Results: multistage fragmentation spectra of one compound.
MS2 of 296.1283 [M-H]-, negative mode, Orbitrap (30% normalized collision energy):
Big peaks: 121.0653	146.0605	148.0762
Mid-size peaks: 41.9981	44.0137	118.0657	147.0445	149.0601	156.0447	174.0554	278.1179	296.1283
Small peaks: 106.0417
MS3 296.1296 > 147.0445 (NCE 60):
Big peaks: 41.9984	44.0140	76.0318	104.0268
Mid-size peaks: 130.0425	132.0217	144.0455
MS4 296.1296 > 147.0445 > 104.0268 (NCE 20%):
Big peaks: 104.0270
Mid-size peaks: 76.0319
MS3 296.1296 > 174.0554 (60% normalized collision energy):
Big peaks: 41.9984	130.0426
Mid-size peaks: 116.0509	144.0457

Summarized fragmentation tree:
C18H18NO3- -(C9H11NO)-> C9H7O2- -(C2H3O)-> C7H4O-
C18H18NO3- -(C8H10O)-> C10H8NO2-
{"formula": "C18H19NO3", "smiles": "COc1cccc(CC(=O)NC2c3ccccc3CC2O)c1"}
